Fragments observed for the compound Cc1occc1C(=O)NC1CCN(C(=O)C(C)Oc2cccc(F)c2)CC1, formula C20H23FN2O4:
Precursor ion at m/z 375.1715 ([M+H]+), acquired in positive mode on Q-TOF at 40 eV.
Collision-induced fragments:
	109.0291; 999
	139.0558; 96 C8H8FO+
	82.0659; 39 C5H8N+
CCS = 189.7
